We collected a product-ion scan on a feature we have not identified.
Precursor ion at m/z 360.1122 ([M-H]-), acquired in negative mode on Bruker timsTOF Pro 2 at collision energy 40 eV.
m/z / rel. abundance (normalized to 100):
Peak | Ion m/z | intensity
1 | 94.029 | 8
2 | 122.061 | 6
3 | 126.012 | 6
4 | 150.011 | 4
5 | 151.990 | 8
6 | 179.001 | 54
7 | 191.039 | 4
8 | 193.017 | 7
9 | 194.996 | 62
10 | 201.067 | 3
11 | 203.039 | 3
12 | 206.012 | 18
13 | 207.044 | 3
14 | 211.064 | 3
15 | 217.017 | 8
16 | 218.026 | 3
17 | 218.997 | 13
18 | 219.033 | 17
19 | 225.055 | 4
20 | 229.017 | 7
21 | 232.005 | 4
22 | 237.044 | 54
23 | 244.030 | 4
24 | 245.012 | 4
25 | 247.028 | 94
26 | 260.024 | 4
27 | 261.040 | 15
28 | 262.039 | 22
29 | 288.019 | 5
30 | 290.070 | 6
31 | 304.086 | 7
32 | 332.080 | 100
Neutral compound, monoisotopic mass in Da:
361.1193
m/z 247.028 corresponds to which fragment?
C12H8ClN2O2-
What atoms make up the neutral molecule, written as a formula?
C18H20ClN3O3
Can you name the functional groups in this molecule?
amide; benzene ring; aryl chloride
Tentative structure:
CC(C)NC(=O)c1ccc(Cl)cc1NC(=O)c1coc(C2CCC2)n1
